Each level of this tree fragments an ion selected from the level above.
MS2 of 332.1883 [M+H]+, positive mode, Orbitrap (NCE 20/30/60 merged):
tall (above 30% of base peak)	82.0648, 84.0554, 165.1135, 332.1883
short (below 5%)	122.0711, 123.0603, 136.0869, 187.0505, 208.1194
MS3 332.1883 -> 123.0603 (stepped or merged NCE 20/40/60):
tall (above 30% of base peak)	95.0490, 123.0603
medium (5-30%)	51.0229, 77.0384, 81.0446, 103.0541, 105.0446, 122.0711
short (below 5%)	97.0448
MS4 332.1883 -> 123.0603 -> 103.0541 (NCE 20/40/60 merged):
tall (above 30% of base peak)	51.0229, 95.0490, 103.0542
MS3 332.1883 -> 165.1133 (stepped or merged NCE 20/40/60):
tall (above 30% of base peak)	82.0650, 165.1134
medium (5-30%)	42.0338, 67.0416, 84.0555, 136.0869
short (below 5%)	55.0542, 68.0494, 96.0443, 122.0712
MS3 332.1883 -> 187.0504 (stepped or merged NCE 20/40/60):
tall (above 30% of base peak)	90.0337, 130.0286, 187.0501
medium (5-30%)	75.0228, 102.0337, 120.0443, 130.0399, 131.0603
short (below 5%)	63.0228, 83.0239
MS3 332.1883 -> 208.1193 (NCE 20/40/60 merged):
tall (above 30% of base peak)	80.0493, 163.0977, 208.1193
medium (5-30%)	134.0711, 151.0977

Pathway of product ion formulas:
C17H23FN5O+ -(C9H15N5O)-> C8H8F+ -(FH)-> C8H7+
C17H23FN5O+ -(C9H10FNO)-> C8H13N4+
C17H23FN5O+ -(C8H9F)-> C9H14N5O+
formula	C17H22FN5O
smiles	Cc1nc(C2CCN(CC(=O)NCc3ccc(C)c(F)c3)C2)n[nH]1
